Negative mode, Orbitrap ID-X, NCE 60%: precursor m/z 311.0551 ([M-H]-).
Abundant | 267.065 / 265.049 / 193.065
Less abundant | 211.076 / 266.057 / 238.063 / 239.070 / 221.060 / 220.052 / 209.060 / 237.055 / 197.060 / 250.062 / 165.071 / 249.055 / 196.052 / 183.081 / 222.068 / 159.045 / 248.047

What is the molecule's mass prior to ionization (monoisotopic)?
312.0634
Can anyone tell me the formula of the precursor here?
C17H11O6-
Annotate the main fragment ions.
267.065 C16H11O4-; 266.057 C16H10O4-; 265.049 C16H9O4-; 239.070 C15H11O3-; 238.063 C15H10O3-
The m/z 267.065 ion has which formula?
C16H11O4-
Which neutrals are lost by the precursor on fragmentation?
CO2 (carbon dioxide) to 267.065; CH2O2 (formic acid (or H2O + CO)) to 265.049
Formula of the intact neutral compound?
C17H12O6
Sum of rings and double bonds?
12
What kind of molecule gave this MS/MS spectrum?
Naphthalenes / Naphthalenecarboxylic acids and derivatives
Functional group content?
carboxylic acid, phenol, benzene ring
Enter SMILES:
O=C(O)c1cc(-c2ccc(O)c(O)c2)c2cc(O)c(O)cc2c1
Identified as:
KS IV
